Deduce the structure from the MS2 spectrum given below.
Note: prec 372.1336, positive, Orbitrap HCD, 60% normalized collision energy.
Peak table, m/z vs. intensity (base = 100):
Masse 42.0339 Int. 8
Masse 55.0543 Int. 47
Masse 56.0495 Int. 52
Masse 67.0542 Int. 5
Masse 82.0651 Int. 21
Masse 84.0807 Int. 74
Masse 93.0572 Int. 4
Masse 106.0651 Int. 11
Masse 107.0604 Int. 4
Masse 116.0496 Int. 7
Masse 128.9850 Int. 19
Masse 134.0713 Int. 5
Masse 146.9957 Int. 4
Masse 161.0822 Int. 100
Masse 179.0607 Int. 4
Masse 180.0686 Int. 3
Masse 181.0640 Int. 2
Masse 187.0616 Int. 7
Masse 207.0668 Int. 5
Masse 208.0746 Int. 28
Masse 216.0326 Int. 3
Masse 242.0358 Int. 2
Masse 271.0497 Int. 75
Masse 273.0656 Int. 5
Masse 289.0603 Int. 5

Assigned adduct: [M+H]+. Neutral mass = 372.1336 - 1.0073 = 371.1263 Da.
Mass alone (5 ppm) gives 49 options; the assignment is C17H18ClN7O, error +0.5 ppm, RDBE 12.
Fragment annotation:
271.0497 C12H8ClN6+, loss of C5H11NO
161.0822 C8H9N4+, loss of C9H10ClN3O
84.0807 C5H10N+, loss of C12H9ClN6O; tetrahydropyridinium (piperidine type)
56.0495 C3H6N+, loss of C14H13ClN6O
55.0543 C4H7+, loss of C13H12ClN7O
Structural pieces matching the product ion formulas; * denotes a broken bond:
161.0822 *Nc1cn[nH]c1-c1ccccn1
84.0807 *C1CCNCC1
Annotation: O=C(Nc1cn[nH]c1-c1ccccn1)c1nn(C2CCNCC2)cc1Cl, C17H18ClN7O
Any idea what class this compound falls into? Carboxylic acids and derivatives / Carboxylic acid derivatives
